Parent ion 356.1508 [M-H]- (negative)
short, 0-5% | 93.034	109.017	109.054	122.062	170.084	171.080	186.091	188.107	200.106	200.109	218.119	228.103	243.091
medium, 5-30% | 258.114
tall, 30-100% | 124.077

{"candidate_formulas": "C20H23NO5 (+1.3 ppm), C13H20F5N5O (-2.0 ppm), C15H21F2N5O3 (-8.9 ppm); 56 CHNOPSFCl formulas within 10 ppm", "formula": "C20H23NO5", "name": "2-methyl-5-{[N-methyl-1-(2-phenyloxan-3-yl)formamido]methyl}furan-3-carboxylic acid", "smiles": "Cc1oc(CN(C)C(=O)C2CCCOC2c2ccccc2)cc1C(=O)O", "instrument": "Bruker timsTOF Pro 2", "collision_energy": "40 eV", "ccs": "192.7"}
